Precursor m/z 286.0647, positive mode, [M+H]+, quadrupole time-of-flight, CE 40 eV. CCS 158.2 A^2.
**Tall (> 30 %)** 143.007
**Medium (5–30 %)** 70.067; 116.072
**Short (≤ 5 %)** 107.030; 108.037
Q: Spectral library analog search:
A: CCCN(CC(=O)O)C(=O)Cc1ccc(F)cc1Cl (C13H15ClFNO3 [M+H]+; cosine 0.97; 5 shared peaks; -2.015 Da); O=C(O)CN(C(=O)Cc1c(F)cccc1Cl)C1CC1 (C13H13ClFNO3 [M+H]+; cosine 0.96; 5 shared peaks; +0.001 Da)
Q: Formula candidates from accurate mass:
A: C13H13ClFNO3 (+2.2 ppm), C16H12ClNO2 (+6.2 ppm), C7H13F5NO3P (+7.4 ppm), C10H11N3O7 (-8.0 ppm); 42 CHNOPSFCl formulas within 10 ppm
Q: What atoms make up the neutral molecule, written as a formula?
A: C13H13ClFNO3
Q: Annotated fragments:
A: 143.007 C7H5ClF+; 116.072 C5H10NO2+; 70.067 C4H8N+
Q: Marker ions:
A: 70.067 = pyrrolinium (proline/pyrrolidine immonium)
Q: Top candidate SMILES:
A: O=C(O)C1CCCN1C(=O)Cc1ccc(F)cc1Cl
